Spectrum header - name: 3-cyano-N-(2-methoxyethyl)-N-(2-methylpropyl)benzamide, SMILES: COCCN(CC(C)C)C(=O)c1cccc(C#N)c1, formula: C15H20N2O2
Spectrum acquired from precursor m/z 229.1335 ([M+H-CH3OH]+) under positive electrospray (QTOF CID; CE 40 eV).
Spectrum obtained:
data = [(102.0346,0.620,"C7H4N+"),(103.0428,0.038,"C7H5N+"),(116.0509,0.046),(118.0666,0.023),(130.0294,1.000,"C8H4NO+"),(132.0461,0.030,"C8H6NO+"),(173.0718,0.345,"C10H9N2O+")]
